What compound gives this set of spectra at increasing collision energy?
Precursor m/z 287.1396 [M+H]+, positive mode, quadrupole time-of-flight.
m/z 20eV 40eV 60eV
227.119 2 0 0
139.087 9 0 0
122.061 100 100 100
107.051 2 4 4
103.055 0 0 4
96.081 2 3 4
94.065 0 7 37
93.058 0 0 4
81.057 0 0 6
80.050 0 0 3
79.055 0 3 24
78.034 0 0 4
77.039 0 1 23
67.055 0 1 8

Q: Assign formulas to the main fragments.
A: 122.061 C7H8NO+; 94.065 C6H8N+; 79.055 C6H7+; 77.039 C6H5+
Q: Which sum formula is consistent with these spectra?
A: C16H18N2O3
Q: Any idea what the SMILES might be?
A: Cc1ccc(C(=O)NC(CC(=O)O)c2ccccc2)n1C
